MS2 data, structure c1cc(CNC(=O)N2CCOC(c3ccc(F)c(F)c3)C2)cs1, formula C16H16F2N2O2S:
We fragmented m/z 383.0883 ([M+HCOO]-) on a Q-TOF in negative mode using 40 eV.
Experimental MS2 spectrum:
168.0624 100
158.0614 64
155.0312 51
198.0730 29
113.0214 15
141.0155 11
148.0561 8
138.0035 7
127.0374 6
178.0687 5
169.0470 4
139.0370 4
130.0674 4
123.0262 3
166.0485 2
CCS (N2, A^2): 185.6
